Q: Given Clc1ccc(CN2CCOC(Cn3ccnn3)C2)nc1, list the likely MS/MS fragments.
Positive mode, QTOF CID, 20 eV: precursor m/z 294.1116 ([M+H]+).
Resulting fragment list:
HIGH [30-100%]: 294.112 [C13H17ClN5O+],169.053 [C8H10ClN2+]
MID [5-30%]: 225.079 [C11H14ClN2O+],126.011 [C6H5ClN+],223.064 [C11H12ClN2O+],99.068
LOW [0-5%]: 211.064 [C10H12ClN2O+],181.053 [C9H10ClN2+],183.069 [C9H12ClN2+],140.026 [C7H7ClN+],152.027 [C8H7ClN+]
Ion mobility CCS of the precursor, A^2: 160.8
